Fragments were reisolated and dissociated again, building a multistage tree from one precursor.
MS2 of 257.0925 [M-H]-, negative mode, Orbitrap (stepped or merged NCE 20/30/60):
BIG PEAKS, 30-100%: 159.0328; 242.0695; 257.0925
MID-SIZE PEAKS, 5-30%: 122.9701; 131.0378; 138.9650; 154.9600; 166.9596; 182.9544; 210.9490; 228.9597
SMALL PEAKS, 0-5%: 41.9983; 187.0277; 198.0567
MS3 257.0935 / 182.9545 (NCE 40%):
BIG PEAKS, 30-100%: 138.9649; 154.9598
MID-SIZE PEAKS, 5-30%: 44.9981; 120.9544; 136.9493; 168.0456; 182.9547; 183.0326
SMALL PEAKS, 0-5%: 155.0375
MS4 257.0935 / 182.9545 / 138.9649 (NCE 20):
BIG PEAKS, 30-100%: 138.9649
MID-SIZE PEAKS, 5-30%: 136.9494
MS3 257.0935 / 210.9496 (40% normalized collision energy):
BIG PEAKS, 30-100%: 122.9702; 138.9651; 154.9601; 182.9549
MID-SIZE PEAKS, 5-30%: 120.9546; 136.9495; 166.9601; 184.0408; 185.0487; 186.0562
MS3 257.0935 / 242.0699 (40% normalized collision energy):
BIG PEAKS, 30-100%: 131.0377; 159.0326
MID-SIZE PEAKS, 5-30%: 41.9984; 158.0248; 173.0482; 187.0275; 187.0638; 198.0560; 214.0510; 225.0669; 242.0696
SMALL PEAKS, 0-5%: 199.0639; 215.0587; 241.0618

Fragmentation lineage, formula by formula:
C14H13N2O3-, minus CH3 gives C13H10N2O3-
Molecular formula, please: C14H14N2O3. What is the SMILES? COc1ccc2[nH]c(=O)c(C(=O)NC3CC3)cc2c1.
